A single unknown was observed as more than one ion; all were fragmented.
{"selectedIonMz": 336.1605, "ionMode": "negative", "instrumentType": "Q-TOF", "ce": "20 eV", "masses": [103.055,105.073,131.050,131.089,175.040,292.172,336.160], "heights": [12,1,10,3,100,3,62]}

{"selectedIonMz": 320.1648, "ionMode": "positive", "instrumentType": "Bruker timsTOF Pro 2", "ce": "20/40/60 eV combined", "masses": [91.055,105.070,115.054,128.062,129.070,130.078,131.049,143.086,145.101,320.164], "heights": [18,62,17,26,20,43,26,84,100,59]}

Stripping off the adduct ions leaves 337.1678 from 336.1605 as [M-H]-; 337.1681 from 320.1648 as [M+H-H2O]+.
1. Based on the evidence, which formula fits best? C21H23NO3
2. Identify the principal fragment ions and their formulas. from the [M+H-H2O]+ precursor, 145.101 C11H13+, 143.086 C11H11+, 131.049 C9H7O+, 130.078 C10H10+, 105.070 C8H9+
3. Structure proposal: c1cccc(C(CC(=O)N2CC(Cc3cccc(C)c3)C2)C(=O)O)c1
4. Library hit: 4-{3-[(3-methylphenyl)methyl]azetidin-1-yl}-4-oxo-2-phenylbutanoic acid
